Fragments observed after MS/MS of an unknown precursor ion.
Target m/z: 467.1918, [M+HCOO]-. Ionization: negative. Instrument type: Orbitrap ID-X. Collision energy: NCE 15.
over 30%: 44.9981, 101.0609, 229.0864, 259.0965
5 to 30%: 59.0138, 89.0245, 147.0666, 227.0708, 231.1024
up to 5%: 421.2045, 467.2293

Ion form [M+HCOO]-; neutral M computed as 467.1918 - 44.9982 = 422.1936.
Accurate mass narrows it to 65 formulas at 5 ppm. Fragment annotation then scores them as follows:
C22H29F2N2O2P +0.3 ppm, 100%
C22H30O8 -1.1 ppm, 99%
C12H27F4N8O2P +1.2 ppm, 100%
C23H31FO4S +2.1 ppm, 100%
Equal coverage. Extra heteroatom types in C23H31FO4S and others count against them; C22H30O8 stands (-1.1 ppm, RDBE 8).
Identify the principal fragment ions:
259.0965 C15H15O4-, loss of C8H16O6
229.0864 C14H13O3-, loss of C9H18O7
101.0609 C5H9O2-, loss of C18H22O8
59.0138 C2H3O2-, loss of C21H28O8; acetate or sugar cross-ring ion
44.9981 CHO2-, loss of C22H30O8
Assign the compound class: Terpene lactones
ID: C=C1C(=O)OC2C=C(CO)CCC=C(CO)C(OC(C)=O)C(OC(=O)C(C)CC)C12  FORMULA: C22H30O8
